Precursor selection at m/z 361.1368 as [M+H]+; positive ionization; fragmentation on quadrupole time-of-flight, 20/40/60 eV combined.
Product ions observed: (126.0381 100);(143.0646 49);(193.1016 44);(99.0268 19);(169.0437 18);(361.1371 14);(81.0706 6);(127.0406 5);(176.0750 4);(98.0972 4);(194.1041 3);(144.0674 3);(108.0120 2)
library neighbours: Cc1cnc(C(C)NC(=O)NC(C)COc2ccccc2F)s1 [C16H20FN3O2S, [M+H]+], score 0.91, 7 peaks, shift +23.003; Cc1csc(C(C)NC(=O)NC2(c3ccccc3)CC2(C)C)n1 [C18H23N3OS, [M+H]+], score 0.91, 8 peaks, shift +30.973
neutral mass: 360.1290
candidate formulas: C14H24N4O3S2 (+1.5 ppm), C17H18ClFN6 (+8.3 ppm), C10H20N10OS2 (+9.0 ppm); 95 CHNOPSFCl formulas within 10 ppm
formula: C14H24N4O3S2
name: 3-[(5-ethyl-1,3-thiazol-2-yl)methyl]-1-(2-methanesulfonamidocyclohexyl)urea
smiles: CCc1cnc(CNC(=O)NC2CCCCC2NS(C)(=O)=O)s1
